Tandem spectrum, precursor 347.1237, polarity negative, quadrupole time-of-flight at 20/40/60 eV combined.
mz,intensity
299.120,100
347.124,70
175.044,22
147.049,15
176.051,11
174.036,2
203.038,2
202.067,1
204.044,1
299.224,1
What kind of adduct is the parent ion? [M-H]-. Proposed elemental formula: C18H21FN2O2S. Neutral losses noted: CH4S (methanethiol) to 299.120. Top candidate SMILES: CSC1CCCC1N(C)C(=O)c1c[nH]c2c(C)cc(F)cc2c1=O.
